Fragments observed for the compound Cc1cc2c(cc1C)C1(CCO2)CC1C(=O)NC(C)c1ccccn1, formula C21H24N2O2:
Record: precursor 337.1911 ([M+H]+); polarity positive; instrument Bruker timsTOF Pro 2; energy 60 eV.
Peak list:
106.066 51
128.063 14
129.071 29
144.094 10
157.066 25
159.081 20
171.081 15
172.089 36
182.074 12
185.061 100
199.076 16
200.084 57
